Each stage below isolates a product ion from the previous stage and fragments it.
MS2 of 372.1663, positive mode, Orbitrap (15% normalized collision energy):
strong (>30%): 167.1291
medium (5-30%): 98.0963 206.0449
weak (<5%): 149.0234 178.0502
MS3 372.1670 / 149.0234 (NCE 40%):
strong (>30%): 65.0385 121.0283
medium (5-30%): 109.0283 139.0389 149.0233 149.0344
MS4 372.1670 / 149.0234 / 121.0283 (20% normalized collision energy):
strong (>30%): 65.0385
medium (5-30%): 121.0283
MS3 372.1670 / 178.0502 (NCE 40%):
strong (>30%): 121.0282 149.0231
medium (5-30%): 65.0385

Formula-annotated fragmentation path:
C18H22N5O4+, minus C10H17N5O gives C8H5O3+, minus CO gives C7H5O2+
C18H22N5O4+, minus C9H14N4O gives C9H8NO3+
Question: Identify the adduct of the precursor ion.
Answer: [M+H]+
Question: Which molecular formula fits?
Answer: C18H21N5O4
Question: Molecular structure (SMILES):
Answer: O=C(NCC(=O)N1CCC(Cn2ccnn2)CC1)c1ccc2c(c1)OCO2
